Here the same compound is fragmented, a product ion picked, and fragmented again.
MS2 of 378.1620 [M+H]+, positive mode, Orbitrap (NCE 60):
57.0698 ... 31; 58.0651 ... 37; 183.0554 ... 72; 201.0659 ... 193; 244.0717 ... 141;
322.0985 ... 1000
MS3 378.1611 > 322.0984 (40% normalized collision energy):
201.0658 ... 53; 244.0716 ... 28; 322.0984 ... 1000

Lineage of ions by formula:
C22H21FN3O2+ -(C4H8)-> C18H13FN3O2+
- What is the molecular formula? C22H20FN3O2
- Give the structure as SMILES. c1ccc2c(c1)c(=O)c1c(=O)n(CC(C)C)c(-c3ccc(F)cc3)nc1n2C
